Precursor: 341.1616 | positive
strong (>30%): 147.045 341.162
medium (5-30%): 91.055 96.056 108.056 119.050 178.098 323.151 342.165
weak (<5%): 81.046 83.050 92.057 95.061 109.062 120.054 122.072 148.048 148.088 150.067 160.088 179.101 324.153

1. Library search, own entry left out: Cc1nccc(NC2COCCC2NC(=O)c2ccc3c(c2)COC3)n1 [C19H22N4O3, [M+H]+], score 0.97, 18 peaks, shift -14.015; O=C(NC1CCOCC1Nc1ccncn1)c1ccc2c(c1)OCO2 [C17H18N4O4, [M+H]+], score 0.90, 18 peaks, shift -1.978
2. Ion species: [M+H]+
3. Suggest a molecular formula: C18H20N4O3
4. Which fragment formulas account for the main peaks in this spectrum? 178.098 C9H12N3O+; 147.045 C9H7O2+; 119.050 C8H7O+; 96.056 C4H6N3+; 91.055 C7H7+
5. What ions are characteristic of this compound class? 91.055 = benzyl/tropylium
6. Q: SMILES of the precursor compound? O=C(NC1CCOCC1Nc1ccncn1)c1ccc2c(c1)COC2
7. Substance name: N-[(3S,4S)-3-[(pyrimidin-4-yl)amino]oxan-4-yl]-1,3-dihydro-2-benzofuran-5-carboxamide
8. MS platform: Bruker timsTOF Pro 2
9. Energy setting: stepped 20/40/60 eV
10. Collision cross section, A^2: 190.5
